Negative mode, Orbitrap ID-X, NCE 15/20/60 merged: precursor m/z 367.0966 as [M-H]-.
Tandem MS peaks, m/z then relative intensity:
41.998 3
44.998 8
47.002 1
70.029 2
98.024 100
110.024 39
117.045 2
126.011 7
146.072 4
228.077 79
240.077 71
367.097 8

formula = C19H17ClN4O2
smiles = O=C(NCc1nc2ccccc2[nH]1)C1CC(=O)N(c2ccc(Cl)cc2)C1
name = N-[(1H-1,3-benzodiazol-2-yl)methyl]-1-(4-chlorophenyl)-5-oxopyrrolidine-3-carboxamide
